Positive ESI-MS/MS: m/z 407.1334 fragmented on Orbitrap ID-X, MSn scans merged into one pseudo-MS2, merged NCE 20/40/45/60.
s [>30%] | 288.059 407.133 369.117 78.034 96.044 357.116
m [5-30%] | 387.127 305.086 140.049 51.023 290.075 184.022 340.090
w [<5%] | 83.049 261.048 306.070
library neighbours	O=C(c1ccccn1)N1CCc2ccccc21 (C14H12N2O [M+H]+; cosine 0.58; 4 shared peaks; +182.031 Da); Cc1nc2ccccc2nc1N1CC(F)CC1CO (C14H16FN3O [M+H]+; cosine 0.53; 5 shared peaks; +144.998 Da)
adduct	[M+H]+
formula	C22H19FN4OS
fragments	369.117 C22H17N4S+, 357.116 C21H17N4S+, 288.059 C17H10N3S+, 96.044 C5H6NO+, 78.034 C5H4N+
smiles	OCC1(F)CCN(c2nc(-c3ccccn3)nc3scc(-c4ccccc4)c23)C1
